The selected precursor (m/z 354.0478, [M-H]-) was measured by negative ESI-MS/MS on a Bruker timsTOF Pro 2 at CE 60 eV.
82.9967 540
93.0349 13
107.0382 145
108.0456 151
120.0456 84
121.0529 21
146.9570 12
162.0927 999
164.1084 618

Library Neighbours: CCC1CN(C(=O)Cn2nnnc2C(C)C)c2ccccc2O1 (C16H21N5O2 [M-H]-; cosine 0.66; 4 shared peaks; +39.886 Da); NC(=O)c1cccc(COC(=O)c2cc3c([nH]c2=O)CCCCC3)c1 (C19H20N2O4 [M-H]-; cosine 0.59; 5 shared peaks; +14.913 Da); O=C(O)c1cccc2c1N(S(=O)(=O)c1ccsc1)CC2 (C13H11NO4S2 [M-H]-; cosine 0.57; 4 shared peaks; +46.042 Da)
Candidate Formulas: C15H17NO5S2 (+0.7 ppm), C10H17F4NO4S2 (+4.4 ppm), C8H20ClFN3O5PS (+4.8 ppm), C14H12F2N3O4P (+4.9 ppm), C10H21Cl2FNO5P (+9.1 ppm); 121 CHNOPSFCl formulas within 10 ppm
Formula: C15H17NO5S2
Fragments: 164.1084 C10H14NO-, 162.0927 C10H12NO-, 108.0456 C6H6NO-, 107.0382 C6H5NO-, 82.9967 C4H3S-
Groups: carboxylic acid; phenol; aniline nitrogen; sulfonamide; benzene ring; thiophene
Smiles: CC(C)CN(c1cccc(O)c1)S(=O)(=O)c1cc(C(=O)O)cs1
